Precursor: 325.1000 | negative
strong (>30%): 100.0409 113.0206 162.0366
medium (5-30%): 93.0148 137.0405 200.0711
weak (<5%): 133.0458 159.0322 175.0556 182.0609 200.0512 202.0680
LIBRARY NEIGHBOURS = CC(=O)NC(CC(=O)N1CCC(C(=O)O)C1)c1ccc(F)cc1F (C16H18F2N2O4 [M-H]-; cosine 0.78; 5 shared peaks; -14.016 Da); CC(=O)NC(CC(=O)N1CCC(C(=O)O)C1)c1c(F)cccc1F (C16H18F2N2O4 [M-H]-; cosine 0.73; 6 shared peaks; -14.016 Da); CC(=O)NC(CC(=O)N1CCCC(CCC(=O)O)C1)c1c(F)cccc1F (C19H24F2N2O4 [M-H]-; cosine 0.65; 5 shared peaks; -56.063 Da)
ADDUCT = [M-H]-
FORMULA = C15H16F2N2O4
FRAGMENTS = 200.0512 C12H7FNO-; 162.0366 C9H5FNO-; 113.0206 C6H3F2-; 100.0409 C4H6NO2-; 93.0148 C6H2F-
SMILES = CC(=O)NC(CC(=O)NC1(C(=O)O)CC1)c1c(F)cccc1F
NAME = 1-[3-(2,6-difluorophenyl)-3-acetamidopropanamido]cyclopropane-1-carboxylic acid
INSTRUMENT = Bruker timsTOF Pro 2
COLLISION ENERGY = 40 eV
CCS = 172.2
